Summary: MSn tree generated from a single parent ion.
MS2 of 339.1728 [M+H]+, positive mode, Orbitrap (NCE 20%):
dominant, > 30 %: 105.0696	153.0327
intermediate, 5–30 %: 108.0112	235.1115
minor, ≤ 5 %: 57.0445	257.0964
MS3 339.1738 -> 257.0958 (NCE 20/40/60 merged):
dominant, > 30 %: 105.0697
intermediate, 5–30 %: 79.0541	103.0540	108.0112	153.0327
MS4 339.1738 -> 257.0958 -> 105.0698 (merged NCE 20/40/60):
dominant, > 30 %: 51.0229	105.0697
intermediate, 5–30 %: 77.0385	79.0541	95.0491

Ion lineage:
C17H27N2O3S+ -(C6H10)-> C11H17N2O3S+ -(C3H8N2O3S)-> C8H9+
Suggest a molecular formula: C17H26N2O3S
Compound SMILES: CC(NC(=O)CN(C1CCCCC1)S(C)(=O)=O)c1ccccc1
